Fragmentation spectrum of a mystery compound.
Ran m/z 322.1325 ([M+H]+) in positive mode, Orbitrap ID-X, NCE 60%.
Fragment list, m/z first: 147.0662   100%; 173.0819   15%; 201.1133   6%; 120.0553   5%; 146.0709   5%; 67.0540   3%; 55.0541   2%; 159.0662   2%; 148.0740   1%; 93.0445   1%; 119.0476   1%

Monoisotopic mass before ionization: 321.1259. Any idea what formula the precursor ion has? C14H20N5O2S+. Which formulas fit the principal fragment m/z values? 201.1133 C11H13N4+, 173.0819 C9H9N4+, 147.0662 C7H7N4+, 146.0709 C8H8N3+, 120.0553 C6H6N3+. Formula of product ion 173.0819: C9H9N4+. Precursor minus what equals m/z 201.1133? C3H7NO2S. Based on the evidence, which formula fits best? C14H19N5O2S. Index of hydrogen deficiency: 8. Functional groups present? aniline nitrogen; sulfonamide; piperidine; pyrazole. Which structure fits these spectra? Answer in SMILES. O=S(=O)(NC1CCN(c2nccn3nccc23)CC1)C1CC1.
